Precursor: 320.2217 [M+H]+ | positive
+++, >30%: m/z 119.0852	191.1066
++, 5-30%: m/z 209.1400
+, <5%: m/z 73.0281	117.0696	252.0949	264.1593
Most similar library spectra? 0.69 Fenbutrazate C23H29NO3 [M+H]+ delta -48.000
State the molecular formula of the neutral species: C19H29NO3
Annotate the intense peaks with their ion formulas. 209.1400 C12H19NO2+; 191.1066 C12H15O2+; 119.0852 C9H11+
Can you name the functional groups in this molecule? secondary amine, benzene ring
Identify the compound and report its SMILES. Cc1cc(C2OCCO2)c(C)cc1CNC1CCOC(C)(C)C1
Which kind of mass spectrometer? Orbitrap ID-X
Which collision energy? 30% (normalized)
